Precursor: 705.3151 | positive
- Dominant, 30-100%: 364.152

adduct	[2M+Na]+
neutral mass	341.1627
formula	C20H23NO4
fragments	364.152 C20H23NNaO4+
instrument	Bruker timsTOF Pro 2
collision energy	20 eV
ccs	262.3
